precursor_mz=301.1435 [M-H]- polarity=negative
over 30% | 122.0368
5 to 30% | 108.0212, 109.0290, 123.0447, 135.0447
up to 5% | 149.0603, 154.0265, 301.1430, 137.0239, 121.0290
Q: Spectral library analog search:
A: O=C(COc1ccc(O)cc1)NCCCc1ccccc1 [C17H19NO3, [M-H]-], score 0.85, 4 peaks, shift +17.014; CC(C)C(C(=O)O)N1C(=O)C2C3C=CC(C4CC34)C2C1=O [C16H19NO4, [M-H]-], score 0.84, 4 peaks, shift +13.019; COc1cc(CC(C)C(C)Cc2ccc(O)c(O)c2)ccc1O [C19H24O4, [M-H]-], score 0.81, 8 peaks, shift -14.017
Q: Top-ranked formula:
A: C18H22O4
Q: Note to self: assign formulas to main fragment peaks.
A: 135.0447 C8H7O2-; 123.0447 C7H7O2-; 122.0368 C7H6O2-; 109.0290 C6H5O2-; 108.0212 C6H4O2-
Q: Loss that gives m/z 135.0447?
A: C10H14O2
Q: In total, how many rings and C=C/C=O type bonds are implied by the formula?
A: 8
Q: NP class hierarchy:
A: Shikimates and Phenylpropanoids; Lignans; Dibenzylbutane lignans
Q: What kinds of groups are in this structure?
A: phenol, benzene ring
Q: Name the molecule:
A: Masoprocol
Q: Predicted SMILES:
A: Oc1ccc(CC(C)C(C)Cc2ccc(O)c(O)c2)cc1O
Q: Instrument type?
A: Orbitrap ID-X
Q: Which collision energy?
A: NCE 60%
